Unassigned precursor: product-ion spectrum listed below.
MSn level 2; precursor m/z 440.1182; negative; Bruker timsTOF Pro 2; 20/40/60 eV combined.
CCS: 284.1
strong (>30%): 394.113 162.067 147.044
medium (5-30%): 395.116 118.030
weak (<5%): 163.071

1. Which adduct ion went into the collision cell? [M+HCOO]-
2. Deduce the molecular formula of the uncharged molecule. C17H16F3N5O3
3. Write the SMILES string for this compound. n1(C)nc(-c2ccco2)cc1NC(=O)NCc1ccc(OCC(F)(F)F)nc1
